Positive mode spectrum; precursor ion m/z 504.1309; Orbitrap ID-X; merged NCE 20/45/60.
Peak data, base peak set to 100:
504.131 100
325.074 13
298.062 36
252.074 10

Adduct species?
[M+Na]+
Key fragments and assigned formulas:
298.062 C13H13N3NaO2S+; 252.074 C12H11N3NaO2+
m/z 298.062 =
C13H13N3NaO2S+
Which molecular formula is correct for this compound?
C23H23N5O5S
Putative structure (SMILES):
COc1ccc(-c2nnc(SCC(=O)Nc3c(C)n(C)n(-c4ccccc4)c3=O)o2)cc1OC
